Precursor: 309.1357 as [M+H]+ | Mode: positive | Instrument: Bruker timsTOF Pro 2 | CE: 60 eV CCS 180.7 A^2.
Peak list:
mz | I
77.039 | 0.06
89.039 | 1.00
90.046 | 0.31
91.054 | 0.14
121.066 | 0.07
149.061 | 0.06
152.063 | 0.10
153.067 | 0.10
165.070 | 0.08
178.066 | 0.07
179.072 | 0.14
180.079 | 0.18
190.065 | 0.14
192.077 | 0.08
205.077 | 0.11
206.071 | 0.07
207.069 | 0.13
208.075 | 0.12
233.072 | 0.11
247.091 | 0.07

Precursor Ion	C17H17N4O2+
Diagnostic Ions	91.054 = benzyl/tropylium, 77.039 = phenyl
Formula	C17H16N4O2
Groups	amide, methoxy, benzene ring
Smiles	COCc1cccc(C(=O)Nc2cccc(-c3nnc[nH]3)c2)c1
